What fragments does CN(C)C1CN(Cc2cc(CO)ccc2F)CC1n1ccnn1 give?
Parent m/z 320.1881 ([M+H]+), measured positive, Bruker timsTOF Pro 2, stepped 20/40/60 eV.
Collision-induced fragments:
{"x": [81.046,83.062,84.082,91.055,96.071,109.046,111.093,112.100,139.056,168.082,182.096,188.088,206.099,208.114,221.109,225.141,251.156,277.159,302.179,320.189],
 "i": [6,5,6,12,8,17,5,4,100,8,8,7,13,4,4,31,10,15,13,47],
 "ion": ["","C4H7N2+","C5H10N+","","","C7H6F+","C6H11N2+","C6H12N2+","C8H8FO+","C9H11FNO+","","C12H11FN+","C12H13FNO+","C12H15FNO+","C12H14FN2O+","C12H18FN2O+","C14H20FN2O+","","C16H21FN5+","C16H23FN5O+"]}
CCS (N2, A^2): 174.5
